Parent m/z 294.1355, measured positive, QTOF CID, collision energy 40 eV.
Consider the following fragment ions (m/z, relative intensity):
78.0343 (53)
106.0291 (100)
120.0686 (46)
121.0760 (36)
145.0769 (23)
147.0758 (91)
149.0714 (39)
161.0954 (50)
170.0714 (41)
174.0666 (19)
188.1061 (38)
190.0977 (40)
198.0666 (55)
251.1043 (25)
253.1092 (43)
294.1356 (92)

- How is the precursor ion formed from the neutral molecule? [M+H]+
- what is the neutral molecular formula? C16H15N5O
- Write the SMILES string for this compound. Cc1cc(C)n(-c2ccc(NC(=O)c3cccnc3)cn2)n1
